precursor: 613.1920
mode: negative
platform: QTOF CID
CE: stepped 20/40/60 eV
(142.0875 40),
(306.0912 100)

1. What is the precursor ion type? [2M-H]-
2. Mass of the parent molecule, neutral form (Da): 307.0991
3. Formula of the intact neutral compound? C14H17N3O3S
4. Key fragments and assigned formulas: 142.0875 C7H12NO2-
5. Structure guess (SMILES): O=C(Cc1cn2ccsc2n1)NC1(C(=O)O)CCCCC1
